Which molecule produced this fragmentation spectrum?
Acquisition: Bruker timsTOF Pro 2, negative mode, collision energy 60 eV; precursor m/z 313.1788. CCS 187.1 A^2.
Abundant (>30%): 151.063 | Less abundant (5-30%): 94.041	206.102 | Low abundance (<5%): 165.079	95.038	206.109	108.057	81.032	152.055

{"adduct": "[M-H]-", "formula": "C16H22N6O", "smiles": "c1(C(C)N2CCC(c3n[nH]c(C(=O)NC)n3)CC2)ccncc1"}
